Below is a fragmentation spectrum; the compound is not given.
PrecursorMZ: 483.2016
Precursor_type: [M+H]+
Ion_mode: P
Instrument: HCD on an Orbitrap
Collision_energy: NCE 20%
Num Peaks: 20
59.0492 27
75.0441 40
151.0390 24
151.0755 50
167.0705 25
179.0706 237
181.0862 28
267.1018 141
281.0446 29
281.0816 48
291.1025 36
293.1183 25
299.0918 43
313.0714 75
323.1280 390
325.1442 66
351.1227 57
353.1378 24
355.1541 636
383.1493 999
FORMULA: C27H30O8
SMILES: CC=C(C)C(=O)OC1c2cc3c(c4c2C2(CO4)C(=O)C(OC)=C(OC)C=C2CC(C)C1C)OCO3
NAME: Heteroclitin D
